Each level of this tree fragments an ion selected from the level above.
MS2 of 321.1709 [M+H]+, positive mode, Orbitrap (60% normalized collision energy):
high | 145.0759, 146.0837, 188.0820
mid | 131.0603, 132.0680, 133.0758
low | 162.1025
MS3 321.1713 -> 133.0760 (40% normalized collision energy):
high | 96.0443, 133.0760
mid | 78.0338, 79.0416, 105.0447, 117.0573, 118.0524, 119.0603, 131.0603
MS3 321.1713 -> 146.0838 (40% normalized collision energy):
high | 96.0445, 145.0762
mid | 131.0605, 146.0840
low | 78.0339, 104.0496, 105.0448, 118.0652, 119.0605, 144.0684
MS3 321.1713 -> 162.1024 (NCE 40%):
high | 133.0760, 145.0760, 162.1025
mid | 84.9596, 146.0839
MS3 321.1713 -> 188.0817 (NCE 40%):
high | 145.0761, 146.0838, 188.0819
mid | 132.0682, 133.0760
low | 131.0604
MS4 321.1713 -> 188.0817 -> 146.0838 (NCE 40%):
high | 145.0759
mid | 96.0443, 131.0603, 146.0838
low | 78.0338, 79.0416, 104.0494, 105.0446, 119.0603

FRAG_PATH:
C19H21N4O+ -(C11H12N2O)-> C8H9N2+
C19H21N4O+ -(C10H11N2O)-> C9H10N2+
C19H21N4O+ -(C10H9NO)-> C9H12N3+
C19H21N4O+ -(C9H11N)-> C10H10N3O+ -(CNO)-> C9H10N2+
Give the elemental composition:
C19H20N4O
Tentative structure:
Cc1nc2ccccn2c1CNC(=O)NCC1Cc2ccccc21
